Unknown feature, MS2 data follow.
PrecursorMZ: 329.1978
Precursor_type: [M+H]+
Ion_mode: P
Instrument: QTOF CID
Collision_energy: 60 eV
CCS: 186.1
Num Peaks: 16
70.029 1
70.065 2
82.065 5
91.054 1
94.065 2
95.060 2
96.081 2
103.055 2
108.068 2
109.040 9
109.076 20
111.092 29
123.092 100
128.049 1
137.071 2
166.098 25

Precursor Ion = C18H25N4O2+
Formula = C18H24N4O2
Rdbe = 9
Groups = urea, benzene ring, morpholine, pyrazole
Name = 2-phenyl-N-[(1,3,5-trimethyl-1H-pyrazol-4-yl)methyl]morpholine-4-carboxamide
Smiles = C1(c2ccccc2)CN(C(=O)NCc2c(C)nn(C)c2C)CCO1
